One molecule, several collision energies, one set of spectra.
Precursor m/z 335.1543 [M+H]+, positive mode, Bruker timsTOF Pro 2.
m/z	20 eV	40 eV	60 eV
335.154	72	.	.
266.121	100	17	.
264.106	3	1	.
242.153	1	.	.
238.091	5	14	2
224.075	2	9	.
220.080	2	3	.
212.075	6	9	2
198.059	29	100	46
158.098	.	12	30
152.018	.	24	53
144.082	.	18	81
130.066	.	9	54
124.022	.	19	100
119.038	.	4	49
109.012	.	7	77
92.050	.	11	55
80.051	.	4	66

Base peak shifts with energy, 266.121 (C14H20NO2S+) first, then 124.022 (C6H6NS+) at the top of the ramp.
Q: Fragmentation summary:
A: 266.121 C14H20NO2S+; 238.091 C12H16NO2S+; 198.059 C9H12NO2S+; 158.098 C11H12N+; 152.018 C7H6NOS+; 144.082 C10H10N+; 130.066 C9H8N+; 124.022 C6H6NS+
Q: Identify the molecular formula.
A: C16H22N4O2S
Q: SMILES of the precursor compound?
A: CCS(=O)(=O)c1ccccc1N1CCC(Cn2ccnn2)CC1
